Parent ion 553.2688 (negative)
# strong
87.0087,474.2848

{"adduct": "[M+Cl]-", "neutral_mass": "518.2992", "formula": "C28H42N2O7", "fragments": "474.2848 C27H40NO6-", "smiles": "COC1CCC=C(C)C(=O)Nc2cc(O)cc(c2)CC(C)CC(OC)C(O)C(C)C=C(C)C1OC(N)=O", "main_family": "Streptomycetaceae", "instrument": "Orbitrap ID-X", "collision_energy": "NCE 30%"}
